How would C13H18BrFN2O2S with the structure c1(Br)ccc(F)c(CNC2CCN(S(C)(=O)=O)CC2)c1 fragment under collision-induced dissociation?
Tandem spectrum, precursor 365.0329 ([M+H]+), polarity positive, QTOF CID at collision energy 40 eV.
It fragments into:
MAJOR	186.9558, 84.0811, 162.0594
MODERATE	82.0651, 108.0122
MINOR	134.0278, 83.0733, 108.0375
